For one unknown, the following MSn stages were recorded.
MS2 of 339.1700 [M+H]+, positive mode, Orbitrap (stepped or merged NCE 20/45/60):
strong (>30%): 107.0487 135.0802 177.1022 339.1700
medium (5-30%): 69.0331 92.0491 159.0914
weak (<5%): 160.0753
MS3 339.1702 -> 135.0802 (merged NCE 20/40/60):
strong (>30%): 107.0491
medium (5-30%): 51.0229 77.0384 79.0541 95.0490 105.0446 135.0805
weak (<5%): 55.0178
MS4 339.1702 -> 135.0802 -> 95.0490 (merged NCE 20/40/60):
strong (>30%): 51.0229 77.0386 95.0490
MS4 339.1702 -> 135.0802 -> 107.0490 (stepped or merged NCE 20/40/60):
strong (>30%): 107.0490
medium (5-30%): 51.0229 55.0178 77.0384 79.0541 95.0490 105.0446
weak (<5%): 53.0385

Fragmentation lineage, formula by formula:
C20H23N2O3+ -(C11H12N2O2)-> C9H11O+ -(C3H4)-> C6H7O+
C20H23N2O3+ -(C11H12N2O2)-> C9H11O+ -(C2H4)-> C7H7O+
Neutral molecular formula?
C20H22N2O3
Please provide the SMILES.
CCOc1ccc(CC(=O)Nc2cccc(N3CCCC3=O)c2)cc1
